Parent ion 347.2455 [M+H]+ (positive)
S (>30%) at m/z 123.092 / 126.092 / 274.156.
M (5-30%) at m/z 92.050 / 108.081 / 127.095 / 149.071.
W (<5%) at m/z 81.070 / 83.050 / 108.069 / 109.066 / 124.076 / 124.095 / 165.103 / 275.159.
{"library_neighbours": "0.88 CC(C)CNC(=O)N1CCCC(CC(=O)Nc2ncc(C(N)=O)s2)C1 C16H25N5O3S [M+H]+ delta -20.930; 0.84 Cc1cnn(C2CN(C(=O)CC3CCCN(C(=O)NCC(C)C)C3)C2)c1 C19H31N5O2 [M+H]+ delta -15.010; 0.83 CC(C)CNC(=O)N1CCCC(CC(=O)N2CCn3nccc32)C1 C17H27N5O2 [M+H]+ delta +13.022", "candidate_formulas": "C17H35N2O3P (-0.9 ppm), C12H30N10S (+1.9 ppm), C19H30N4O2 (+3.9 ppm), C14H31ClN8 (+6.4 ppm), C24H30N2 (-7.7 ppm); 16 CHNOPSFCl formulas within 10 ppm", "formula": "C19H30N4O2", "fragments": "274.156 C15H20N3O2+, 126.092 C7H12NO+, 123.092 C7H11N2+", "groups": "amide, urea, pyridine, piperidine", "smiles": "Cc1ccc(N(C)C(=O)CC2CCCN(C(=O)NCC(C)C)C2)nc1", "instrument": "Bruker timsTOF Pro 2", "collision_energy": "40 eV", "ccs": "188.2"}
